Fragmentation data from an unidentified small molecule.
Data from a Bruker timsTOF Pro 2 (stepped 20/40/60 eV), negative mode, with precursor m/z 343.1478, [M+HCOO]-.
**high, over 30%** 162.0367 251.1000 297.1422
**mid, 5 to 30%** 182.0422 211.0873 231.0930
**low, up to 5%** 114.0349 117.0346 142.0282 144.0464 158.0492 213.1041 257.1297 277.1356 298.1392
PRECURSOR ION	C16H21F2N2O4-
NEUTRAL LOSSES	CH2O2 (formic acid from the adduct) to 297.1422
FORMULA	C15H20F2N2O2
SMILES	c1ccccc1C(NC(=O)NC1CC1(C)OCC)C(F)F
